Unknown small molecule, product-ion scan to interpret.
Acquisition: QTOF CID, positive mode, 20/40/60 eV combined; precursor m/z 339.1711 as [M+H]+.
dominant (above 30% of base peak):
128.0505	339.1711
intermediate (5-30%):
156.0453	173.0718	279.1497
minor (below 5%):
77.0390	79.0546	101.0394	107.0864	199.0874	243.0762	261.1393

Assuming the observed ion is [M+H]+, M is 339.1711 - 1.0073 = 338.1638 Da.
Mass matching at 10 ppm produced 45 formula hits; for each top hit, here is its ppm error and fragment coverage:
C13H22N8OS +0.3 ppm, 99%
C20H22N2O3 +2.3 ppm, 100%
C18H19FN6 -5.0 ppm, 99%
C14H23N6O2P +5.4 ppm, 100%
C13H19FN8O2 +6.9 ppm, 100%
The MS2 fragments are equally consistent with C20H22N2O3 and with C14H23N6O2P; C20H22N2O3 is the formula (+2.3 ppm, RDBE 11).
Product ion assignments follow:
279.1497 C18H19N2O+, loss of C2H4O2
173.0718 C10H9N2O+, loss of C10H14O2
156.0453 C10H6NO+, loss of C10H17NO2
128.0505 C9H6N+, loss of C11H17NO3
79.0546 C6H7+, loss of C14H16N2O3
These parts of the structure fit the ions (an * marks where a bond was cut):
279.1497 *C1CC2CCCCC2N1C(=O)c1ccc2ccccc2n1
173.0718 *N(*)C(=O)c1ccc2ccccc2n1
156.0453 *C(=O)c1ccc2ccccc2n1
128.0505 *c1ccc2ccccc2n1
So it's COC(=O)C1CC2CCCCC2N1C(=O)c1ccc2ccccc2n1, which fits C20H22N2O3.
